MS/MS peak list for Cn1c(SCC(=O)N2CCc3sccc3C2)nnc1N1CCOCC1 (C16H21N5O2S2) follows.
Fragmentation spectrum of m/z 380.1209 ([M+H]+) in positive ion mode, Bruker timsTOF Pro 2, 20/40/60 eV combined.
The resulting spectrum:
{241.076, 100} "C9H13N4O2S+"
{168.077, 72}
{380.122, 39} "C16H22N5O2S2+"
{114.055, 36}
{127.087, 16}
{138.037, 14} "C7H8NS+"
{199.065, 6} "C7H11N4OS+"
{123.027, 6} "C7H7S+"
{111.027, 6} "C6H7S+"
{70.029, 6} "C3H4NO+"
{243.072, 6}
{152.053, 4} "C8H10NS+"
{169.109, 3} "C7H13N4O+"
{86.060, 3} "C4H8NO+"
{112.076, 2}
Collision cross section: 193.8
